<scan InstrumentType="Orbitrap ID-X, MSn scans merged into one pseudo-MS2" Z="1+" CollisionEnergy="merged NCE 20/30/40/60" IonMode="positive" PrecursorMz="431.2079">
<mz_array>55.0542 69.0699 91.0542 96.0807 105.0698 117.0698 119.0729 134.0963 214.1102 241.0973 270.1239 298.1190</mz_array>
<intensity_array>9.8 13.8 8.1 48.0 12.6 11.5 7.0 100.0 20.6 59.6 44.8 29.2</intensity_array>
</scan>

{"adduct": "[M+H]+", "candidate_formulas": "C25H26N4O3 (+0.3 ppm), C17H36ClN2O6P (+1.6 ppm), C20H27ClN8O (+2.3 ppm); 69 CHNOPSFCl formulas within 5 ppm", "formula": "C25H26N4O3", "fragments": "298.1190 C16H16N3O3+; 270.1239 C15H16N3O2+; 241.0973 C14H13N2O2+; 214.1102 C13H14N2O+; 134.0963 C9H12N+; 117.0698 C9H9+; 105.0698 C8H9+; 69.0699 C5H9+", "diagnostic_ions": "91.0542 = benzyl/tropylium", "smiles": "O=C(NCC(=O)N1CCc2ccccc2C1)c1ccc2c(=O)n3c(nc2c1)CCCCC3"}
